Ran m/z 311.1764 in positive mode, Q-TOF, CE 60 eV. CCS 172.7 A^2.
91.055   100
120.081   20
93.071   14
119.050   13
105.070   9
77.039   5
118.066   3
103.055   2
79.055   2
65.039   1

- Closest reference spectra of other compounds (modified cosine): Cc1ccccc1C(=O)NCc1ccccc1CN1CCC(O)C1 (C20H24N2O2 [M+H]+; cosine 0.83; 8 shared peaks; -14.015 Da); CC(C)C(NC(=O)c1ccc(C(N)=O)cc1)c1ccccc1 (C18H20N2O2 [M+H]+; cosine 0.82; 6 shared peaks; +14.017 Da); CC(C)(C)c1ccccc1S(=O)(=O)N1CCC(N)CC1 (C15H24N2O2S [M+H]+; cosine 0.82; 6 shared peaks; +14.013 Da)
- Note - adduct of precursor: [M+H]+
- exact_mass_neutral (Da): 310.1681
- What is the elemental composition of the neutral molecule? C19H22N2O2
- Which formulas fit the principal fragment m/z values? 120.081 C8H10N+; 119.050 C8H7O+; 105.070 C8H9+; 93.071 C7H9+; 91.055 C7H7+; 77.039 C6H5+
- Which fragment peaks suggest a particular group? 91.055 = benzyl/tropylium; 77.039 = phenyl
- Structure, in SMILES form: CN(C)Cc1ccccc1CNC(=O)C1COc2ccccc21
